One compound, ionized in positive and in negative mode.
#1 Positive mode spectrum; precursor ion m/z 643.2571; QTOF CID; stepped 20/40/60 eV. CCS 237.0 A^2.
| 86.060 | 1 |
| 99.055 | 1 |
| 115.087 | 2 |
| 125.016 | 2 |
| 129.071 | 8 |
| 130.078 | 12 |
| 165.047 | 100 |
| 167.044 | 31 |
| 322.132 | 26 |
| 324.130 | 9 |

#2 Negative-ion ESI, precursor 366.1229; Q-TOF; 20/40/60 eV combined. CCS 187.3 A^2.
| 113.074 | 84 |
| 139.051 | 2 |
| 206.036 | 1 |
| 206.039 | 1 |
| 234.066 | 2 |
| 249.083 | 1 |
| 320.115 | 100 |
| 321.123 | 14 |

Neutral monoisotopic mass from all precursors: 321.1249 from 643.2571 as [2M+H]+; 321.1247 from 366.1229 as [M+HCOO]-.
1. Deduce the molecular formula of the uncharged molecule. C16H20ClN3O2
2. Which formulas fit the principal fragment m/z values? from the [2M+H]+ precursor, 322.132 C16H21ClN3O2+, 165.047 C10H10Cl+, 130.078 C10H10+, 129.071 C10H9+
3. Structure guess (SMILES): O=C1CCN(C(=O)NC(c2ccc(Cl)cc2)C2CC2)CCN1
